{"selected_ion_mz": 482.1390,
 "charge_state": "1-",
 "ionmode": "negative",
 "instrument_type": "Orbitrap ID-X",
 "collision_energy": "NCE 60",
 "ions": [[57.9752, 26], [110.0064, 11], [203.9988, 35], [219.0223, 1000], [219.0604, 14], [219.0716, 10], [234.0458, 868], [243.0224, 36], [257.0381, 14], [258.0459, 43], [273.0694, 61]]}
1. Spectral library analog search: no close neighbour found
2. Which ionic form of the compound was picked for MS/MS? [M+HCOO]-
3. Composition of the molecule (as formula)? C23H23N3O4S
4. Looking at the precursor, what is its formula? C24H24N3O6S-
5. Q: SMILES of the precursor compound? COc1cc(-c2cn3c(CC(=O)Nc4ccccc4OCC)csc3n2)ccc1OC
6. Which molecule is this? 2-[6-(3,4-DIMETHOXYPHENYL)IMIDAZO[2,1-B][1,3]THIAZOL-3-YL]-N-(2-ETHOXYPHENYL)ACETAMIDE
